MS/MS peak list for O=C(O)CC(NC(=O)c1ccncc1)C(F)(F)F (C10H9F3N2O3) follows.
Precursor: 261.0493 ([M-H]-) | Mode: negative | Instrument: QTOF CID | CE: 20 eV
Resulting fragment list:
mz[95.012] = 3 [C3H2F3-]
mz[121.041] = 100 [C6H5N2O-]
mz[139.001] = 23 [C4H2F3O2-]
mz[149.051] = 4
mz[157.040] = 3 [C9H5N2O-]
mz[177.046] = 14 [C9H6FN2O-]
mz[197.053] = 88 [C9H7F2N2O-]
mz[217.060] = 5 [C9H8F3N2O-]
mz[261.050] = 59 [C10H8F3N2O3-]
Collision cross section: 207.6
